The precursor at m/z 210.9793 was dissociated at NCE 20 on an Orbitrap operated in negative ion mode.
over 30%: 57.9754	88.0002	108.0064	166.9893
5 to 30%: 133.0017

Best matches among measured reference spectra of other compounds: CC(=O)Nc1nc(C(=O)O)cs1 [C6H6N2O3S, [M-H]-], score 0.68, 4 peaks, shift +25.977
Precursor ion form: [M-H]-
Chemical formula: C5H3F3N2O2S
Assign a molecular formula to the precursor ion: C5H2F3N2O2S-
Product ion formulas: 166.9893 C4H2F3N2S-
Substructure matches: carboxylic acid; thiazole; trifluoromethyl
Molecular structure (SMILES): Nc1nc(C(=O)O)c(C(F)(F)F)s1
